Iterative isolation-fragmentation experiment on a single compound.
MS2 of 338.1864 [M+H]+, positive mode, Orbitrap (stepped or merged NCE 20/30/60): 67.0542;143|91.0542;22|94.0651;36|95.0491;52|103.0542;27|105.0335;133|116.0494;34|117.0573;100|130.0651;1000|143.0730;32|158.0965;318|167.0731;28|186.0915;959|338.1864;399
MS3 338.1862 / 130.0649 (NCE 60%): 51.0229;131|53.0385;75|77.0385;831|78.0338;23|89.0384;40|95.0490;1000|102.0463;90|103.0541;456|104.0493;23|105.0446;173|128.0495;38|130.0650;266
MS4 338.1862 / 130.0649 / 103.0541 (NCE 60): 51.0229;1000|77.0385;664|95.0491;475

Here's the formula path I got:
C20H24N3O2+, minus C11H16N2O2 gives C9H8N+, minus CHN gives C8H7+
1. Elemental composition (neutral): C20H23N3O2
2. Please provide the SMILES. CN(CCCc1cc(-c2ccccc2)no1)C(=O)C1(C#N)CCCC1
